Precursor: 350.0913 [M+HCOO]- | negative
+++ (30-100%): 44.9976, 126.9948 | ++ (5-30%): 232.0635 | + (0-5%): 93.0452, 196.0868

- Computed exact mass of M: 305.0931
- Possible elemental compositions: C15H16ClN3O2 (0.0 ppm), C7H18Cl2FN7O (-1.0 ppm), C7H20ClN5O4S (+2.1 ppm), C10H17Cl2N7 (+2.8 ppm); 21 CHNOPSFCl formulas within 5 ppm
- Suggest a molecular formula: C15H16ClN3O2
- Precursor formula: C16H17ClN3O4-
- What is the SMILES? Cc1cc(CNC(=O)C(C)Oc2cccc(Cl)c2)ncn1
- MS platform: Orbitrap ID-X
- Collision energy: NCE 60
